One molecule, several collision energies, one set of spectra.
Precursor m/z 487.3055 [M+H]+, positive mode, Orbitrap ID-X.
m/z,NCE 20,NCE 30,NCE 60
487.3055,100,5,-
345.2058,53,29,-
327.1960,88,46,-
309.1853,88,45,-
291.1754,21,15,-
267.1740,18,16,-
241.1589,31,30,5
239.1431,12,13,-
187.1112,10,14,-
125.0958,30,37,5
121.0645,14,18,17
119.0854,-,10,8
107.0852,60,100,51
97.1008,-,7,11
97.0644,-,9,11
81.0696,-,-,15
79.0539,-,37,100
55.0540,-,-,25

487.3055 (C29H43O6+) is most intense at low collision energy but is overtaken by 79.0539 (C6H7+) at high collision energy.
1. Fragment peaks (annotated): 345.2058 C21H29O4+; 327.1960 C21H27O3+; 309.1853 C21H25O2+; 291.1754 C21H23O+; 267.1740 C19H23O+; 241.1589 C17H21O+; 239.1431 C17H19O+; 187.1112 C13H15O+
2. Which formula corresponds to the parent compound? C29H42O6
3. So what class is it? Lipids and lipid-like molecules > Steroids and steroid derivatives > Pregnane steroids
4. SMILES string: CC12CCC(=O)C=C1CCC1C2C(O)CC2(C)C1CCC2(O)C(=O)COC(=O)CCC1CCCC1
5. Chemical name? Hydrocortisone cypionate
